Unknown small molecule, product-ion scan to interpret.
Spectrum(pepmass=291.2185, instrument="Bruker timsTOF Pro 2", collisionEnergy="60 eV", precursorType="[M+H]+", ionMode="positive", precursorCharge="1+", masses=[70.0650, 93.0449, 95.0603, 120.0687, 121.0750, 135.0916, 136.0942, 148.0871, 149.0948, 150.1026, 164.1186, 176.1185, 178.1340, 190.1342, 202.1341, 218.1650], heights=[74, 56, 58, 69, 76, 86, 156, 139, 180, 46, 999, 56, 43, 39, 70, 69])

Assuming [M+H]+, subtracting the adduct gives 291.2185 - 1.0073 = 290.2112 Da for the neutral.
Searched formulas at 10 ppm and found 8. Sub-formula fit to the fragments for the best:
C16H26N4O +1.9 ppm, 93%
C13H27FN4O2 -2.0 ppm, 10%
C14H31N2O2P -3.8 ppm, 67%
C15H31ClN2O -4.4 ppm, 61%
C9H23FN10 +7.3 ppm, 30%
Result: C16H26N4O explains the most MS/MS signal at +1.9 ppm, RDBE 6.
Product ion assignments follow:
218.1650 C13H20N3+, loss of C3H7NO
202.1341 C12H16N3+, loss of C4H11NO
164.1186 C9H14N3+, loss of C7H13NO
148.0871 C8H10N3+, loss of C8H17NO
135.0916 C8H11N2+, loss of C8H16N2O
121.0750 C7H9N2+, loss of C9H18N2O
70.0650 C4H8N+, loss of C12H19N3O
Here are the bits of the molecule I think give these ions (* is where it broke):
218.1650 *C1CCN(c2cc(C)nc(C(C)C)n2)CC1
148.0871 *N(*)c1cc(C)nc(C(C)C)n1
135.0916 *c1cc(C)nc(C(C)C)n1
Result: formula C16H26N4O, SMILES CC(=O)N(C)C1CCN(c2cc(C)nc(C(C)C)n2)CC1
